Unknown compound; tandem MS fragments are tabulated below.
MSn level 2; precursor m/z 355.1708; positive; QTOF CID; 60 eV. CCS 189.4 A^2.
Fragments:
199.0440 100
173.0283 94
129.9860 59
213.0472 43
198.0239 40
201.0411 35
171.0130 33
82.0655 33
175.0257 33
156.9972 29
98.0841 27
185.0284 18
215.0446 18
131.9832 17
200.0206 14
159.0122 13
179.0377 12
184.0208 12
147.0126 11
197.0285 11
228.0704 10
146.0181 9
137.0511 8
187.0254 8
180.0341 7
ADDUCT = [M+H]+
FORMULA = C17H24ClFN4O
SMILES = C1CN(c2ncc(Cl)cc2F)CCN1CC(=O)N1CCCCC1C
NAME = 2-[4-(5-chloro-3-fluoropyridin-2-yl)piperazin-1-yl]-1-(2-methylpiperidin-1-yl)ethan-1-one
